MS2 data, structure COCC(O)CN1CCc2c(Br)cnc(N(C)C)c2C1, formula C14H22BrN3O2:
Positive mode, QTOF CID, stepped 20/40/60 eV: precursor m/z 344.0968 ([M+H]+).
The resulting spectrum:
abundant (above 30% of base peak): m/z 344.097 [C14H23BrN3O2+] 227.018 [C9H12BrN2+]
less abundant (5-30%): m/z 118.087 [C5H12NO2+] 210.987 [C8H8BrN2+] 190.134 [C11H16N3+] 105.057 [C7H7N+] 159.093 [C10H11N2+]
